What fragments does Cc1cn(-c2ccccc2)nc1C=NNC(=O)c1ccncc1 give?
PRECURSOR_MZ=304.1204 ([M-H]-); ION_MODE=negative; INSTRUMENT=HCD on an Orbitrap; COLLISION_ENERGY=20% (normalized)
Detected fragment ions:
      M/Z INTENSITY
===================
  304.119       100
  121.040        16
  141.045        10
  276.113         7
  103.029         7
   41.998         4
  197.046         4
  182.071         3
